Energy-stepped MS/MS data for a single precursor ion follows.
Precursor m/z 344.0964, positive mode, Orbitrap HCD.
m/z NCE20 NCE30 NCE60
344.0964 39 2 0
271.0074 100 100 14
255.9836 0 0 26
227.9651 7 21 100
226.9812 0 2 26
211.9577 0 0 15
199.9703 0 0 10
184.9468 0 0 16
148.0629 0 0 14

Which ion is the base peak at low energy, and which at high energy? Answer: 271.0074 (C10H12BrN2O2+) and 227.9651 (C8H7BrNO2+), respectively.
{"adduct": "[M+H]+", "fragments": "271.0074 C10H12BrN2O2+, 255.9836 C9H9BrN2O2+, 227.9651 C8H7BrNO2+, 226.9812 C8H8BrN2O+, 211.9577 C7H5BrN2O+, 184.9468 C6H4BrNO+, 148.0629 C8H8N2O+", "formula": "C14H22BrN3O2", "class": "Phenol ethers / Aminophenyl ethers", "smiles": "CCN(CC)CCNC(=O)c1cc(Br)c(N)cc1OC", "name": "bromopride"}
